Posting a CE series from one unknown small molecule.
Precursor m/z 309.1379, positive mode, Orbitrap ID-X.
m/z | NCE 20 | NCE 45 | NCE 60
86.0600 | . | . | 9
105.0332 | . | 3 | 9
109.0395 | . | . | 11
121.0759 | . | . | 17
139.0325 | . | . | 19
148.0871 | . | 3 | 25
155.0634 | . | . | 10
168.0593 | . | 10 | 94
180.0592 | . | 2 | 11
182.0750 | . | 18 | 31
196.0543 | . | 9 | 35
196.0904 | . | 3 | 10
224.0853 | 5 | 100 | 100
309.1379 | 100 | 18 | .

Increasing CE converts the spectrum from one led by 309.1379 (C14H21N4O2S+) to one led by 224.0853 (C10H14N3OS+).
Ion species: [M+H]+. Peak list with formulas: 224.0853 C10H14N3OS+, 196.0904 C9H14N3S+, 196.0543 C8H10N3OS+, 182.0750 C8H12N3S+, 180.0592 C8H10N3S+, 168.0593 C7H10N3S+, 148.0871 C8H10N3+, 139.0325 C6H7N2S+. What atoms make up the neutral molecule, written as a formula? C14H20N4O2S. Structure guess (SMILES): CSc1nc(C)cc(N2CCOC(C(=O)NC3CC3)C2)n1.
